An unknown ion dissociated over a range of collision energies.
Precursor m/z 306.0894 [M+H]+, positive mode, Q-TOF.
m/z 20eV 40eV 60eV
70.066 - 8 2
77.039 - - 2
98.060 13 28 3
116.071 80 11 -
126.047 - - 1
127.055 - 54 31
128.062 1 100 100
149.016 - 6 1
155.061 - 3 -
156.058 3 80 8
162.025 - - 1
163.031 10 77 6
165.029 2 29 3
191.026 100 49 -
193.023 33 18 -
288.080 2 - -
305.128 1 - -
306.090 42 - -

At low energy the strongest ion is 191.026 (C11H8ClO+), but at high energy 128.062 (C10H8+) outgrows it.
Interpreted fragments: 191.026 C11H8ClO+, 163.031 C10H8Cl+, 128.062 C10H8+, 127.055 C10H7+, 116.071 C5H10NO2+, 98.060 C5H8NO+
Empirical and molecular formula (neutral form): C16H16ClNO3
Structure, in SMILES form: O=C(O)C1CCN(C(=O)C2C3Cc4cc(Cl)ccc4C32)C1
